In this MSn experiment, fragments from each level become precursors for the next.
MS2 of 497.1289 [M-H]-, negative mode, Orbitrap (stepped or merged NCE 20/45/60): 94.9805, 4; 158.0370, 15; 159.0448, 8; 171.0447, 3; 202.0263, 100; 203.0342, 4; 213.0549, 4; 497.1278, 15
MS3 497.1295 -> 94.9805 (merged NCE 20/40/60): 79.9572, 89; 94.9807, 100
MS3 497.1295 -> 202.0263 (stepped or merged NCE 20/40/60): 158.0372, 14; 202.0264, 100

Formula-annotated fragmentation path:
C22H25O13- -(C11H19O9)-> C11H6O4-
formula	C22H26O13
class	Organic oxygen compounds > Organooxygen compounds > Carbohydrates and carbohydrate conjugates
smiles	O=C(O)c1cc(OC2OC(COC3OCC(O)C(O)C3O)C(O)C(O)C2O)c2ccccc2c1O
